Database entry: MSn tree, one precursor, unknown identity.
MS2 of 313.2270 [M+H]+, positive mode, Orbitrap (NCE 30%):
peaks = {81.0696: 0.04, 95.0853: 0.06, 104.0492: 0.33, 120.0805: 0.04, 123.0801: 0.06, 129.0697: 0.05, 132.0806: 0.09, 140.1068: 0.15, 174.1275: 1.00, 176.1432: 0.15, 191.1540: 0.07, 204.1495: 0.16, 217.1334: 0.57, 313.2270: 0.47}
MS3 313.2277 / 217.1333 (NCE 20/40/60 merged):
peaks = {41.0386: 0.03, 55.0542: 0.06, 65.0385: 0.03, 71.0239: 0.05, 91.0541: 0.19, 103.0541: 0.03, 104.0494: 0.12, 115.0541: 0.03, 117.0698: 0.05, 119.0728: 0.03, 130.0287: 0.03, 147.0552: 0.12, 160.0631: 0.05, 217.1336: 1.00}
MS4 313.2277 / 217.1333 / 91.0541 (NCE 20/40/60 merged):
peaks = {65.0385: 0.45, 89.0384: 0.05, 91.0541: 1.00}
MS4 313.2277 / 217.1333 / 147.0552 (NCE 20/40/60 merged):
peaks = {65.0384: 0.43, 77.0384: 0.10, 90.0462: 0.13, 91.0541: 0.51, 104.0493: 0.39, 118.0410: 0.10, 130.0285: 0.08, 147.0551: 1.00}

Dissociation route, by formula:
C20H29N2O+, minus C7H12 gives C13H17N2O+, minus C6H10N2O gives C7H7+
C20H29N2O+, minus C7H12 gives C13H17N2O+, minus C5H10 gives C8H7N2O+
Predicted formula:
C20H28N2O
In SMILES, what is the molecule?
CCCCCC(=NNC(=O)C1C2CCCCC21)c1ccccc1
